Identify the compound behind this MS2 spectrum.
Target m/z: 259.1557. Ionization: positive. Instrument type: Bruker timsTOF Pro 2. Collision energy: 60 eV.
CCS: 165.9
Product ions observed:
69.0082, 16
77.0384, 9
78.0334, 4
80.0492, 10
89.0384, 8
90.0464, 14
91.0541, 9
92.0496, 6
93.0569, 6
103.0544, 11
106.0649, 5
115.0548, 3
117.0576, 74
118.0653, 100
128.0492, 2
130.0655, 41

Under [M+H]+, neutral M equals 259.1557 - 1.0073 = 258.1484 Da.
Filtering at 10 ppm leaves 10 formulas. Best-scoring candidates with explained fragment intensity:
C14H18N4O +1.4 ppm, 100%
C11H19FN4O2 -3.0 ppm, 48%
C7H15FN10 +7.4 ppm, 95%
Note: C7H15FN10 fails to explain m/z 69.0082, but C14H18N4O accounts for it as C2HN2O+.
Chosen: C14H18N4O. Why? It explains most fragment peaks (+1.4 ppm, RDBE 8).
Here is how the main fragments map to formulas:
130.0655 C9H8N+, loss of C5H11N3O
118.0653 C8H8N+, loss of C6H11N3O
117.0576 C8H7N+, loss of C6H12N3O
103.0544 C8H7+, loss of C6H12N4O
91.0541 C7H7+, loss of C7H12N4O
90.0464 C7H6+, loss of C7H13N4O
80.0492 C5H6N+, loss of C9H13N3O
77.0384 C6H5+, loss of C8H14N4O
69.0082 C2HN2O+, loss of C12H18N2
Record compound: 3-{1-[3-(propan-2-yl)-1,2,4-oxadiazol-5-yl]pyrrolidin-2-yl}pyridine [C14H18N4O] c1ccc(C2CCCN2c2nc(C(C)C)no2)cn1
